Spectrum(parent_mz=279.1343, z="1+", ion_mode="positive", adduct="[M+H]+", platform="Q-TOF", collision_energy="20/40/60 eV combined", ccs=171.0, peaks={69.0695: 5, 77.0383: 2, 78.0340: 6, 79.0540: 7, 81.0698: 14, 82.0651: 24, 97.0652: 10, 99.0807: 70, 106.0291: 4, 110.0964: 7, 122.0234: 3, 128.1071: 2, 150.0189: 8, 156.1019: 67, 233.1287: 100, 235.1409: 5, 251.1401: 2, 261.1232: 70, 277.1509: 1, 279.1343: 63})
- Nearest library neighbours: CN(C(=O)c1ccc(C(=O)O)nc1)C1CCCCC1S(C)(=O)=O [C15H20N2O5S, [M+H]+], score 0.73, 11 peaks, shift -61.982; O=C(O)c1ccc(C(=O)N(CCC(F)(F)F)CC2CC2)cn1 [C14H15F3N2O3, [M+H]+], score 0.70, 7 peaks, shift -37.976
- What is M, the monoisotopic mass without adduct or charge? 278.1267
- Assigned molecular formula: C14H18N2O4
- Which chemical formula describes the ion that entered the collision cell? C14H19N2O4+
- Exercise: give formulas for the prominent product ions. 261.1232 C14H17N2O3+; 233.1287 C13H17N2O2+; 156.1019 C8H14NO2+; 99.0807 C6H11O+; 82.0651 C5H8N+
- Double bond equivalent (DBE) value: 7
- Best-matching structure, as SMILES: CN(CC1CCOCC1)C(=O)c1ccc(C(=O)O)nc1
